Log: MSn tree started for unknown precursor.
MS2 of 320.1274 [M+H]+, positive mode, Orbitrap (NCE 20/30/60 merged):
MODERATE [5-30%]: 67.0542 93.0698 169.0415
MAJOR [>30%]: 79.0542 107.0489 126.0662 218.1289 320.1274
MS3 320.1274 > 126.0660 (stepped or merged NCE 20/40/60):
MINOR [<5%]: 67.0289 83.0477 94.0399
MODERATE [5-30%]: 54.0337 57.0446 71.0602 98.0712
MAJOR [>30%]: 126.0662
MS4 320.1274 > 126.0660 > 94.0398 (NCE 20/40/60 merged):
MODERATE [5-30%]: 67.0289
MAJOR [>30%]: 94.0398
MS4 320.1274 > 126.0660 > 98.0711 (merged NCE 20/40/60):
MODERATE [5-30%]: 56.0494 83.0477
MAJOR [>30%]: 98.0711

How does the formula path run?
C15H19ClN5O+ -(C10H11ClN2)-> C5H8N3O+ -(CH4O)-> C4H4N3+
C15H19ClN5O+ -(C10H11ClN2)-> C5H8N3O+ -(CO)-> C4H8N3+
{"formula": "C15H18ClN5O", "smiles": "Cn1ccnc(N2C3CCC2CC(n2cc(Cl)cn2)C3)c1=O"}
